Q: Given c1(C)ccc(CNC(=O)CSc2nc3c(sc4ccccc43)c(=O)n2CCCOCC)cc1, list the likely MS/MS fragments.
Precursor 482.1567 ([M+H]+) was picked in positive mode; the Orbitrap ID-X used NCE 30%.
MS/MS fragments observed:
59.0487; I=8 = C3H7O+ / 87.0800; I=20 = C5H11O+ / 105.0693; I=25 = C8H9+ / 246.9987; I=2 = C11H7N2OS2+ / 274.9942; I=16 = C12H7N2O2S2+ / 303.0248; I=5 = C14H11N2O2S2+ / 361.0671; I=100 = C17H17N2O3S2+ / 436.1159; I=5 = C23H22N3O2S2+
